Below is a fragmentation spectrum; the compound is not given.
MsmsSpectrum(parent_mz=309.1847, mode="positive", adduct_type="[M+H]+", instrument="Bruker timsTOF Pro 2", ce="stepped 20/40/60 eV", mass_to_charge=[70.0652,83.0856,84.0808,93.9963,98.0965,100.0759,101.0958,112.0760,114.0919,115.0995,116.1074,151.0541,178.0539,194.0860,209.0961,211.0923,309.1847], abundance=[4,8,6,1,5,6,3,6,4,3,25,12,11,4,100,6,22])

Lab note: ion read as [M+H]+, so M = 309.1847 - 1.0073 = 308.1774 Da.
Formula: C13H28N2O4S, +1.4 ppm, RDBE 1 (one of 22 candidates at 10 ppm).
So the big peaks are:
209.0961 C7H17N2O3S+, loss of C6H12O
178.0539 C6H12NO3S+, loss of C7H17NO
116.1074 C6H14NO+, loss of C7H15NO3S
112.0760 C6H10NO+, loss of C7H19NO3S
100.0759 C5H10NO+, loss of C8H19NO3S
84.0808 C5H10N+, loss of C8H19NO4S
83.0856 C6H11+, loss of C7H18N2O4S
Structural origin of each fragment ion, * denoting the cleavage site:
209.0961 *N(C)S(=O)(=O)N1CC(C)OCC1C
178.0539 *S(=O)(=O)N1CC(C)OCC1C
116.1074 *N1CC(C)OCC1C
112.0760 *N1CC(C)OCC1C
With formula C13H28N2O4S, the structure that explains the spectrum is CC1CN(S(=O)(=O)N(C)C(CO)C(C)(C)C)C(C)CO1.
